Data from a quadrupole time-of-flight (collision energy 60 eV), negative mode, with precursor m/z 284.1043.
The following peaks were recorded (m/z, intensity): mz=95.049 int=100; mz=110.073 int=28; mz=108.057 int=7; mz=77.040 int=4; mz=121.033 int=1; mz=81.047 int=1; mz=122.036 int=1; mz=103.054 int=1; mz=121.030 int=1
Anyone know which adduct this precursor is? [M-H]-
Formula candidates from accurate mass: C15H15N3O3 (+0.8 ppm), C8H21ClN5O2P (-2.0 ppm), C10H24ClN3S2 (+5.5 ppm); 29 CHNOPSFCl formulas within 10 ppm
Assigned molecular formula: C15H15N3O3
Which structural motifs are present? lactone, amide, benzene ring, pyrazole
Inferred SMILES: Cc1cc(NC(=O)C2Cc3ccccc3C(=O)O2)n(C)n1
